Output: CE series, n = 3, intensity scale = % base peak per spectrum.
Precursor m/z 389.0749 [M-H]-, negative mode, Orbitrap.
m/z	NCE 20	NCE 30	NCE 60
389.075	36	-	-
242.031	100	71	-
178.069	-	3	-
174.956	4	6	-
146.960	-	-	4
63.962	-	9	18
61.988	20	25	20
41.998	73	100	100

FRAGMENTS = 242.031 C10H12NO2S2-; 63.962 O2S-
FORMULA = C17H18N4O3S2
SMILES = O=S(=O)(NC1(c2nc(-c3cccnc3)no2)CCCCC1)c1cccs1
